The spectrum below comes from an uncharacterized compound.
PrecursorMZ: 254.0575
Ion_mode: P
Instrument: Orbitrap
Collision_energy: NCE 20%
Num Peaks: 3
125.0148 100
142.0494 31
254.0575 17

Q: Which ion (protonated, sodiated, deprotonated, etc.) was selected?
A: [M+H]+
Q: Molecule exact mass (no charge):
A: 253.0506
Q: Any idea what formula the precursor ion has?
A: C12H13ClNO3+
Q: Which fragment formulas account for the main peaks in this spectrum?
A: 142.0494 C6H8NO3+; 125.0148 C7H6Cl+
Q: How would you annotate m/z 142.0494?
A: C6H8NO3+
Q: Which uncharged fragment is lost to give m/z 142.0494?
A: C6H5Cl
Q: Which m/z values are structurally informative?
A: 125.0148 = chlorobenzyl
Q: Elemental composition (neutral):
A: C12H12ClNO3
Q: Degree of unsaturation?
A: 7
Q: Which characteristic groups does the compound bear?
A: carboxylic acid; lactam; benzene ring; aryl chloride
Q: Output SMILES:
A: O=C(O)C1CC(=O)N(Cc2ccc(Cl)cc2)C1
